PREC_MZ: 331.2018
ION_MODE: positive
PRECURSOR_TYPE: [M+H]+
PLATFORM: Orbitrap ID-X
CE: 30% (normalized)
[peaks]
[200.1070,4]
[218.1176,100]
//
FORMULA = C19H26N2O3
SMILES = CC(C(=O)NC1CCCC1)N1CC(C(=O)O)C(c2ccccc2)C1
